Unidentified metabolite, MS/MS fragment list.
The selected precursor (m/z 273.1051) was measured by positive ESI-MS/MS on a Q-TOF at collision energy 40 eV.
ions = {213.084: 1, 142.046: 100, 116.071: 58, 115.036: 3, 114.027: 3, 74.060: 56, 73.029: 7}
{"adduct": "[M+H]+", "neutral_mass": "272.0972", "precursor_ion": "C12H15F2N2O3+", "fragments": "142.046 C7H6F2N+; 116.071 C5H10NO2+; 114.027 C6H4F2+; 74.060 C3H8NO+; 73.029 C3H5O2+", "formula": "C12H14F2N2O3", "rdbe": "6", "groups": "carboxylic acid, amide, tertiary amine, benzene ring, aryl fluoride", "smiles": "CN(CCC(=O)O)CC(=O)Nc1cc(F)cc(F)c1"}
